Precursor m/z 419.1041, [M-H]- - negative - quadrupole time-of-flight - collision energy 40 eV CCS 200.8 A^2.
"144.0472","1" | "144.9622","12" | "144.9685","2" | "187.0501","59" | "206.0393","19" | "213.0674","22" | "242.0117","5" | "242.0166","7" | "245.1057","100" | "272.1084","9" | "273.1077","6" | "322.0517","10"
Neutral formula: C20H22Cl2N4O2. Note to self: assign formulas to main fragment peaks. 242.0166 C11H10Cl2NO-, 213.0674 C12H9N2O2-, 206.0393 C11H9ClNO-, 144.9622 C6H3Cl2-. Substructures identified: amide; benzene ring; pyrrolidine; imidazole; aryl chloride. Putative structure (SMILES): O=C(NCc1cnc2n1CCCC2)C1CCCN1C(=O)c1cc(Cl)cc(Cl)c1.
